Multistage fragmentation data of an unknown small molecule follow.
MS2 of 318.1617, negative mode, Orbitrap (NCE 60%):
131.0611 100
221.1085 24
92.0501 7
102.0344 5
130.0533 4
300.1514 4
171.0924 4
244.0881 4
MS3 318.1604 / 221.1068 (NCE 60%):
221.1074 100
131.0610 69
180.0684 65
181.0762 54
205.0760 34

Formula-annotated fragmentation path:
C20H20N3O-, minus C5H7NO gives C15H13N2-
Determine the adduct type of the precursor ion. [M-H]-. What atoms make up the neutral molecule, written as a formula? C20H21N3O. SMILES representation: CC1(C)CC(=O)C2=C(C1)Nc1ccccc1NC2c1ccccn1.
